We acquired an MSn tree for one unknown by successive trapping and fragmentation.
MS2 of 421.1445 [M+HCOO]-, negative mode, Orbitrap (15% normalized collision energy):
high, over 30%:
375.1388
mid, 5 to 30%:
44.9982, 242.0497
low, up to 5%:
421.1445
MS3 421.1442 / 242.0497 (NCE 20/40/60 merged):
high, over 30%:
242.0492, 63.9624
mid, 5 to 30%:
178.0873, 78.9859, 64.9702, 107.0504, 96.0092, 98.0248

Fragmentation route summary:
C20H25N2O6S-, minus C10H13NO2 gives C10H12NO4S-
What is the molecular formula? C19H24N2O4S. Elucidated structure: O=C(NCC(=O)N1CCCc2ccccc21)C1CC12CCS(=O)(=O)CC2.
